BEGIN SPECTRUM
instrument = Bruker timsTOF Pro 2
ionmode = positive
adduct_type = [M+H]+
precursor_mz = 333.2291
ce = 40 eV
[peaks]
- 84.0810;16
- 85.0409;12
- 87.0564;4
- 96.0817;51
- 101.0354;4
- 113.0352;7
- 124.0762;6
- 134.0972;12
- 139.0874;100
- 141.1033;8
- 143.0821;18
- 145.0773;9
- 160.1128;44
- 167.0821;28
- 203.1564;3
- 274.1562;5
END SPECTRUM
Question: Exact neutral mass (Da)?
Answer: 332.2212
Question: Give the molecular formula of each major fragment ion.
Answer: 160.1128 C11H14N+, 139.0874 C7H11N2O+, 96.0817 C6H10N+
Question: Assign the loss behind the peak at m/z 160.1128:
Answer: C7H15N3O2
Question: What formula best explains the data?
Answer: C18H28N4O2
Question: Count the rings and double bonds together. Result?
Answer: 7
Question: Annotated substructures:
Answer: amide, tertiary amine, aniline nitrogen, urea, benzene ring, piperidine
Question: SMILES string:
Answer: c1cc(NC2CCN(CC(=O)NC(=O)NCCC)CC2)ccc1C
